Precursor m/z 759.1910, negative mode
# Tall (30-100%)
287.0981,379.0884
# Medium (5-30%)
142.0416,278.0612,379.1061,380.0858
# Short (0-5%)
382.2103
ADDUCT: [2M-H]-
FORMULA: C16H20N4O3S2
SMILES: Cc1cc(N2CCCS2(=O)=O)ccc1C(=O)Nc1nnc(C(C)C)s1
INSTRUMENT: Bruker timsTOF Pro 2
COLLISION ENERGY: 60 eV
CCS: 267.7
